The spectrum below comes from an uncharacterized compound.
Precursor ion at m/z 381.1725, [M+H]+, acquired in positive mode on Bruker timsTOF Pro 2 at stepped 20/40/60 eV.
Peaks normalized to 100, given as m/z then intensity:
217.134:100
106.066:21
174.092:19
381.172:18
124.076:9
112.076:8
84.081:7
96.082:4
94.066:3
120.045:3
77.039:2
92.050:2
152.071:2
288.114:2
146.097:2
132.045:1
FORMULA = C21H21FN4O2
GROUPS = amide, tertiary amine, benzene ring, piperidine, aryl fluoride
SMILES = O=C(Nc1ccccc1)C1CCCN(Cc2nc(-c3ccc(F)cc3)no2)C1
